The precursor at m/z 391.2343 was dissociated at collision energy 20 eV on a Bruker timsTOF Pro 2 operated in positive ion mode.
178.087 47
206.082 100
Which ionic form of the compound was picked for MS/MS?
[M+H]+
What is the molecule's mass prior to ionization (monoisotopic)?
390.2267
Best-fit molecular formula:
C20H30N4O4
functional_groups:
amide, tertiary amine, piperidine, piperazine, furan
Proposed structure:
CC(C)NC(=O)CN1CCN(C(=O)C2CCCCN2C(=O)c2ccco2)CC1
